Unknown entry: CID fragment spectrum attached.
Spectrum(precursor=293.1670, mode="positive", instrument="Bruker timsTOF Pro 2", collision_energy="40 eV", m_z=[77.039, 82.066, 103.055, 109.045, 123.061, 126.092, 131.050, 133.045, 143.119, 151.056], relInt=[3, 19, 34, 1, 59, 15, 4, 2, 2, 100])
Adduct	[M+H]+
Neutral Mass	292.1587
Fragments	151.056 C9H8FO+, 131.050 C9H7O+, 126.092 C7H12NO+, 123.061 C8H8F+, 103.055 C8H7+, 82.066 C5H8N+
Formula	C16H21FN2O2
Groups	amide, secondary amine, benzene ring, pyrrolidine, aryl fluoride
Smiles	c12cccc(F)c1OCCC2NC(=O)CCC1CCNC1
